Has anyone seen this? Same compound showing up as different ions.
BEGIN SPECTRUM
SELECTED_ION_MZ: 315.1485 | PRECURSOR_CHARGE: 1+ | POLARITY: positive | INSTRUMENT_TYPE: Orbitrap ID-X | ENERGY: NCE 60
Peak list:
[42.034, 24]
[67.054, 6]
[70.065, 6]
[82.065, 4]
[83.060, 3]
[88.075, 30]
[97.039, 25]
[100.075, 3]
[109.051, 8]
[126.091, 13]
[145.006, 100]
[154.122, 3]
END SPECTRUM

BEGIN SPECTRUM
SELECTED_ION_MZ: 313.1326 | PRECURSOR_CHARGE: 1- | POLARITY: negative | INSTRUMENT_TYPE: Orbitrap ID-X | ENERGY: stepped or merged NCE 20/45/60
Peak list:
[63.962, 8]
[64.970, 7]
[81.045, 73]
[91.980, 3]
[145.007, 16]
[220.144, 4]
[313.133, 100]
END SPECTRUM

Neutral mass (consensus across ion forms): 314.1412 from 315.1485 as [M+H]+; 314.1399 from 313.1326 as [M-H]-
{"formula": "C13H22N4O3S", "fragments": "from the [M+H]+ precursor, 145.006 C4H5N2O2S+; 126.091 C7H12NO+; 88.075 C4H10NO+; 67.054 C5H7+; 42.034 C2H4N+", "smiles": "Cn1cc(S(=O)(=O)NCC2(N3CCOCC3)CCC2)cn1"}
